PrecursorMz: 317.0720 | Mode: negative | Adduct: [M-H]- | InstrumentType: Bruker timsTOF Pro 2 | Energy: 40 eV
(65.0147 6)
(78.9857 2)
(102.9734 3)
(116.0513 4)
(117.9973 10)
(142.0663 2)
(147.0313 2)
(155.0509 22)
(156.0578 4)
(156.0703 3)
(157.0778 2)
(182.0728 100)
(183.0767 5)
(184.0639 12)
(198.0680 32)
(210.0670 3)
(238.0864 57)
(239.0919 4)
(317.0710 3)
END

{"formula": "C14H14N4O3S", "smiles": "Cc1ccc(-c2cc(-c3nc(CS(C)(=O)=O)no3)[nH]n2)cc1", "name": "3-(methanesulfonylmethyl)-5-[3-(4-methylphenyl)-1H-pyrazol-5-yl]-1,2,4-oxadiazole"}
